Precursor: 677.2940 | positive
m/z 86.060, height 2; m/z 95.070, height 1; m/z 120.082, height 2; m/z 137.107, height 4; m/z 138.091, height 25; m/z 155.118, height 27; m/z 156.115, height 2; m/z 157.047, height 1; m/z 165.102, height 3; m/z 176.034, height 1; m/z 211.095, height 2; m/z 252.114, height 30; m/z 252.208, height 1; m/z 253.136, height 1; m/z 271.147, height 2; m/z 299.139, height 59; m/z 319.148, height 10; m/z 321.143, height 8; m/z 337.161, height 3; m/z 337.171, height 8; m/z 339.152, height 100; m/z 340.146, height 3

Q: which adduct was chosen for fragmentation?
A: [2M+H]+
Q: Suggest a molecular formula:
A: C17H20F2N2O3
Q: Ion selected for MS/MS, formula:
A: C34H41F4N4O6+
Q: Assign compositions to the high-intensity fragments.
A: 339.152 C17H21F2N2O3+, 299.139 C17H19N2O3+, 155.118 C8H15N2O+, 138.091 C8H12NO+, 137.107 C8H13N2+
Q: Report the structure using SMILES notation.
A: C1CCC12NC(=O)CCC2NC(=O)Cc1ccccc1OC(F)F
Q: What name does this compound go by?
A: 2-[2-(difluoromethoxy)phenyl]-N-{6-oxo-5-azaspiro[3.5]nonan-9-yl}acetamide
Q: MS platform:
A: Bruker timsTOF Pro 2
Q: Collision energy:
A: 40 eV
Q: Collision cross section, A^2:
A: 244.7
